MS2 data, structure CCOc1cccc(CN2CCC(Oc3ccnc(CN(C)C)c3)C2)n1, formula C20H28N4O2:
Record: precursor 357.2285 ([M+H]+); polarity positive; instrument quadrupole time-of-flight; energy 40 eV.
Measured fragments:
<m_z>80.0501 81.0343 93.0703 108.0449 110.0609 136.0762 148.0757 153.1023 160.0759 175.0872 177.1024 205.1341</m_z>
<h>17 3 3 21 4 44 3 6 9 3 100 57</h>
<ion>"C5H6N+" "C5H5O+" "" "C6H6NO+" "C6H8NO+" "C8H10NO+" "C9H10NO+" "C8H13N2O+" "C10H10NO+" "C10H11N2O+" "C10H13N2O+" "C12H17N2O+"</ion>
Collision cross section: 181.3
